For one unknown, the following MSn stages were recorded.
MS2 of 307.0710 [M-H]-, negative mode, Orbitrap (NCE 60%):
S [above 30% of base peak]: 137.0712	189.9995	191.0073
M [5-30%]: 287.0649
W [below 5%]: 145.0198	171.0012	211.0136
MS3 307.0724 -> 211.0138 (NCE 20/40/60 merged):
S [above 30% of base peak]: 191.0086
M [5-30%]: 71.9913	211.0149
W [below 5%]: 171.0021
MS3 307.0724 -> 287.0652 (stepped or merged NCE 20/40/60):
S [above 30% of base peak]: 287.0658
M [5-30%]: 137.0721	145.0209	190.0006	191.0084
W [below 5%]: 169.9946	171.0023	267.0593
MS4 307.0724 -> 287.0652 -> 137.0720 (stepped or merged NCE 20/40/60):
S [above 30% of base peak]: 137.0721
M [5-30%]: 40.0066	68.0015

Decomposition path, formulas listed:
C15H13F2N2OS- -(C6H8O)-> C9H5F2N2S-
C15H13F2N2OS- -(FH)-> C15H12FN2OS-
formula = C15H14F2N2OS
smiles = C1CCCC1C(=O)Nc1nc(-c2ccc(F)cc2F)cs1
